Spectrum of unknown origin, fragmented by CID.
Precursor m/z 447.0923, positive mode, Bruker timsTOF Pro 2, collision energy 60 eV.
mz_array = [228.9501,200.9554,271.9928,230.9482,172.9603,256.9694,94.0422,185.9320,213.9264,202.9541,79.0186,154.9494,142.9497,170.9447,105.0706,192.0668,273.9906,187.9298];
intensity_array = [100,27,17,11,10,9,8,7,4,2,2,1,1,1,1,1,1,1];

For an [M+H]+ ion, the uncharged species has mass 447.0923 - 1.0073 = 446.0850 Da.
The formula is C21H23BrN2O4 (+2.0 ppm, RDBE 11).
Diagnostic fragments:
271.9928 C10H11BrNO3+, loss of C11H13NO
228.9501 C8H6BrO3+, loss of C13H18N2O
200.9554 C7H6BrO2+, loss of C14H18N2O2
172.9603 C6H6BrO+, loss of C15H18N2O3
Fragment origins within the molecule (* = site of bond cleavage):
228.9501 *Oc1c(Br)cc(C(*)=O)cc1OC
200.9554 *Oc1c(Br)cc(*)cc1OC
The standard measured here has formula C21H23BrN2O4 and structure C1CNC(=O)C(c2ccccc2)N1C(=O)c1cc(Br)c(OCCC)c(OC)c1.
